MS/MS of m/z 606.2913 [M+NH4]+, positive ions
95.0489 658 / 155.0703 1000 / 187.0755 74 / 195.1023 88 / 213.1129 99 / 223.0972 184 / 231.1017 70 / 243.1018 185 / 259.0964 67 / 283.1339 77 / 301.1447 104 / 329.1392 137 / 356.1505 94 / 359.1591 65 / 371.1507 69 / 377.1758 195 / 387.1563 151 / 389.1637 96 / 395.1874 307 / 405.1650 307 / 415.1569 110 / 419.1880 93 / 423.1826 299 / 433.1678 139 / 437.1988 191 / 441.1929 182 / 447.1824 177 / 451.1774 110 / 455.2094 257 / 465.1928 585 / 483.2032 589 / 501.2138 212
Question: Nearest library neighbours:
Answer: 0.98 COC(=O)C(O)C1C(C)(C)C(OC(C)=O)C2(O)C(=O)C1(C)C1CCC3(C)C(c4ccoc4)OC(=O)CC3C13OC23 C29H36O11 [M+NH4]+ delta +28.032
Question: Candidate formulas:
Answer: C28H40F3N2O6P (-0.2 ppm), C25H39ClF2N8O2S (+0.2 ppm), C31H40O11 (+0.7 ppm), C28H46ClN2O5PS (+3.6 ppm); 266 CHNOPSFCl formulas within 5 ppm
Question: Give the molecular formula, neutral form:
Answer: C31H40O11
Question: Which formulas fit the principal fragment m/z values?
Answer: 483.2032 C27H31O8+, 155.0703 C8H11O3+, 95.0489 C6H7O+
Question: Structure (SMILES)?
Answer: COC(=O)C(O)C1C(C)(C)C(OC(=O)C(C)C)C2(O)C(=O)C1(C)C1CCC3(C)C(c4ccoc4)OC(=O)CC3C13OC23
Question: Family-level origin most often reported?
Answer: Meliaceae
Question: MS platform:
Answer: Orbitrap ID-X
Question: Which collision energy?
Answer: 20% (normalized)
